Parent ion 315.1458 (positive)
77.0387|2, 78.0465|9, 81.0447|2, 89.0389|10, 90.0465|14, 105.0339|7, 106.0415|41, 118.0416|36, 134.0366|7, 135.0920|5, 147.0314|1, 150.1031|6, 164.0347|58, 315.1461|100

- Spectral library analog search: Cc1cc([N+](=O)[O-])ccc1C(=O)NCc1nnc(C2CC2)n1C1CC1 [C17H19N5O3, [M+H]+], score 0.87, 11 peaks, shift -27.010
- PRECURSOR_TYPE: [M+H]+
- Empirical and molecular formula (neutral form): C16H18N4O3
- Assign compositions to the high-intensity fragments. 164.0347 C8H6NO3+; 118.0416 C6H4N3+; 106.0415 C5H4N3+
- SMILES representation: O=C(c1ccc([N+](=O)[O-])c(C)c1)N1CCCC(c2ccn[nH]2)C1
- Compound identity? 1-(3-methyl-4-nitrobenzoyl)-3-(1H-pyrazol-5-yl)piperidine
- Which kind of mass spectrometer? Bruker timsTOF Pro 2
- CE: 20/40/60 eV combined
- Collision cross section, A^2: 177.5
